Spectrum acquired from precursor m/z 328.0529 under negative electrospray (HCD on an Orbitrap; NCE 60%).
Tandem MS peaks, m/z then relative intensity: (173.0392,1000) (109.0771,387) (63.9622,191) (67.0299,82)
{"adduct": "[M-H]-", "formula": "C13H16ClN3O3S", "smiles": "COc1ccc(NS(=O)(=O)c2cn(C(C)C)cn2)cc1Cl"}
